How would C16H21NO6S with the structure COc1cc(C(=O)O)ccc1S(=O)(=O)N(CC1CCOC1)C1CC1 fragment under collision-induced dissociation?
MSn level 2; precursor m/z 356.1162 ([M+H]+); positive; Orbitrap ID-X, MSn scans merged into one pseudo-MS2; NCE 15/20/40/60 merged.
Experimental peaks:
m/z 51.0229 <68> | 65.0385 <739> | 67.0541 <347> | 70.0648 <198> | 77.0385 <255> | 79.0542 <570> | 83.0488 <74> | 95.0491 <772> | 105.0334 <88> | 121.0283 <215> | 123.0440 <85> | 139.0390 <81> | 167.0340 <269> | 215.0010 <862> | 233.0115 <923> | 286.0747 <999>.
